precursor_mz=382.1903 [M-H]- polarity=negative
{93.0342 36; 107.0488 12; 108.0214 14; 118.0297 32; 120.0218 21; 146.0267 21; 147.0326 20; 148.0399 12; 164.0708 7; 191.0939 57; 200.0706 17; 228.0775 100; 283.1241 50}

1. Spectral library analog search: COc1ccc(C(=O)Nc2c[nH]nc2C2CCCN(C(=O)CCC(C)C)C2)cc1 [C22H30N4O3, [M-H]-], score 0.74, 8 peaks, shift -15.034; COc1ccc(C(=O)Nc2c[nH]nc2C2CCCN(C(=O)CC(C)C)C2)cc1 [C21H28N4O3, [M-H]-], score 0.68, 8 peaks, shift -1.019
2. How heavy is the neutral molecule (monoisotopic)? 383.1957
3. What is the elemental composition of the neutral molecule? C20H25N5O3
4. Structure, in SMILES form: COc1ccc(C(=O)Nc2c[nH]nc2C2CCCN(C(=O)NC3CC3)C2)cc1
5. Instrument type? Bruker timsTOF Pro 2
6. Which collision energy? 60 eV
7. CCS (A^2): 206.2
